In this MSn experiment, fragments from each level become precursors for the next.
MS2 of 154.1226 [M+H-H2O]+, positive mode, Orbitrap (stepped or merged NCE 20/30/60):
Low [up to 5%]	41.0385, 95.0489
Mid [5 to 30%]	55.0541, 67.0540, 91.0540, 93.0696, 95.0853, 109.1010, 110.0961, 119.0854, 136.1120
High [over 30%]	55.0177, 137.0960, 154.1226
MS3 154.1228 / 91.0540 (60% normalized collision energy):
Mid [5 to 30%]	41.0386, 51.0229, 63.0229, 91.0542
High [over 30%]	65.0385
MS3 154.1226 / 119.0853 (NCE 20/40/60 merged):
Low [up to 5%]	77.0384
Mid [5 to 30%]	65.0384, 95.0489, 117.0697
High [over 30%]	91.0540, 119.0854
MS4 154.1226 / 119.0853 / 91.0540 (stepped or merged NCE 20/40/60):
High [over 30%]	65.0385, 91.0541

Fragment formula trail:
C9H16NO+, minus C2H9NO gives C7H7+
C9H16NO+, minus H5NO gives C9H11+, minus C2H4 gives C7H7+
Formula: C9H17NO2
Name: gabapentin
Smiles: C1CCCCC1(CN)CC(=O)O
